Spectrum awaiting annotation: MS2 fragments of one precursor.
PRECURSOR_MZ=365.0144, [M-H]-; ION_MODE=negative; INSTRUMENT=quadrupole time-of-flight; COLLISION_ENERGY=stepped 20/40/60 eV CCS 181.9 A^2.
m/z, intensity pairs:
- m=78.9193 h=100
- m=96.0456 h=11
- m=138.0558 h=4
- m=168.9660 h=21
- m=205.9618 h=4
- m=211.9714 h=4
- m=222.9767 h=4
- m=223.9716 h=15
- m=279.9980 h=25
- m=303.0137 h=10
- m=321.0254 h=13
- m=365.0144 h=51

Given [M-H]-, one obtains M = 365.0144 + 1.0073 = 366.0217 Da.
The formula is C15H15BrN2O4 (+0.4 ppm, RDBE 9).
The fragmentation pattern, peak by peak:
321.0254 C14H14BrN2O2-, loss of carbon dioxide (CO2)
223.9716 C9H7BrNO-, loss of C6H7NO3
168.9660 C7H6Br-, loss of C8H8N2O4
96.0456 C5H6NO-, loss of C10H8BrNO3
78.9193 Br-, loss of C15H14N2O4; bromide
Compound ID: 2-{N-[(3-bromophenyl)methyl]-1-(2,4-dimethyl-1,3-oxazol-5-yl)formamido}acetic acid; molecular formula C15H15BrN2O4; SMILES c1(CN(CC(=O)O)C(=O)c2oc(C)nc2C)cccc(Br)c1
